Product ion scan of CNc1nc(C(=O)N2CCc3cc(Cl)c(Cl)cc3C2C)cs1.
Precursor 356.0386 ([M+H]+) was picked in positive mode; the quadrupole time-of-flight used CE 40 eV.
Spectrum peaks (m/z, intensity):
83.9913 3
113.0174 12
129.0703 3
141.0125 100
164.0393 5
199.0088 2
